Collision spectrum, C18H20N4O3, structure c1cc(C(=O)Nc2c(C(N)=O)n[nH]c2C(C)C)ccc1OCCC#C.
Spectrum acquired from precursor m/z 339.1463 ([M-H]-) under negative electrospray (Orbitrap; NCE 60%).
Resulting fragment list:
| m/z | INTENSITY [%] | Ion |
| :--- | :--- | :--- |
| 41.9981 | 100 | CNO- |
| 92.0262 | 12 |  |
| 93.0340 | 51 | C6H5O- |
| 108.0210 | 13 |  |
| 118.0293 | 4 | C7H4NO- |
| 120.0211 | 11 |  |
| 123.0797 | 18 | C6H9N3- |
| 124.0874 | 13 | C6H10N3- |
| 133.0151 | 4 | C5HN4O- |
| 133.0514 | 5 | C6H5N4- |
| 146.0242 | 9 | C8H4NO2- |
| 148.0749 | 26 | C7H8N4- |
| 149.0827 | 10 | C7H9N4- |
| 150.0667 | 16 | C7H8N3O- |
| 166.0854 | 5 | C7H10N4O- |
| 198.0304 | 5 |  |
| 200.0459 | 7 |  |
| 214.0866 | 4 |  |
| 228.0773 | 4 |  |
| 242.0928 | 26 | C13H12N3O2- |
